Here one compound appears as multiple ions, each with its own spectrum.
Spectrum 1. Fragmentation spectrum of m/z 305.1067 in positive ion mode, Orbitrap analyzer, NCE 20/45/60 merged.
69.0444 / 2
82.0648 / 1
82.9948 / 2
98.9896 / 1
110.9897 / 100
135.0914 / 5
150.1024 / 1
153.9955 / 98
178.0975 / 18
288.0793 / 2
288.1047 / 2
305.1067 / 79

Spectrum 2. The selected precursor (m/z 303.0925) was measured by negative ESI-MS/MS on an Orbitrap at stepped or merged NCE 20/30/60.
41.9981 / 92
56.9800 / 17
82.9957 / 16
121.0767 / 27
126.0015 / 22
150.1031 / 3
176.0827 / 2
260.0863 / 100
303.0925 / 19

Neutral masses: 304.0994 from 305.1067 as [M+H]+, 304.0998 from 303.0925 as [M-H]-.
FORMULA	C14H16N4O2S
FRAGMENTS	from the [M+H]+ precursor, 178.0975 C9H12N3O+; 153.9955 C6H4NO2S+; 135.0914 C8H11N2+; 110.9897 C5H3OS+
NAME	5-[4-(1H-imidazol-2-yl)piperidine-1-carbonyl]thiophene-2-carboxamide
SMILES	NC(=O)c1ccc(C(=O)N2CCC(c3ncc[nH]3)CC2)s1
